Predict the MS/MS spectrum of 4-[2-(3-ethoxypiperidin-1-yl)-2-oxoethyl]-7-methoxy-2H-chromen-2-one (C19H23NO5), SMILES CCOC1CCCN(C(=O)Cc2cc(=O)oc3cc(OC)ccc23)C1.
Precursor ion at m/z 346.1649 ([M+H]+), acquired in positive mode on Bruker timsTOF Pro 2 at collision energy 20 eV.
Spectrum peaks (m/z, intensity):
**+++ (>30%)** 84.0813 [C5H10N+], 300.1233 [C17H18NO4+], 346.1655 [C19H24NO5+]
**++ (5-30%)** 110.0606 [C6H8NO+], 128.0711 [C6H10NO2+], 130.1232 [C7H16NO+], 156.1025 [C8H14NO2+], 217.0497 [C12H9O4+], 229.0497 [C13H9O4+], 258.0768 [C14H12NO4+]
**+ (<5%)** 256.1329 [C16H18NO2+]
CCS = 182.5
